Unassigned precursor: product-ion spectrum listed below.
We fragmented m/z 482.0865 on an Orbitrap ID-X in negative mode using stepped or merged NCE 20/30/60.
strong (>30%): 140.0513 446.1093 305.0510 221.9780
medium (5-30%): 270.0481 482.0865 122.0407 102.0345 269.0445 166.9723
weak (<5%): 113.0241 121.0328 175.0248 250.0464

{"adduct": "[M+Cl]-", "formula": "C22H23ClFN3O2S", "smiles": "CC(C)(C)c1nc(-c2cccc(Cl)c2)c(CNC(=O)Nc2ccc(CO)c(F)c2)s1"}
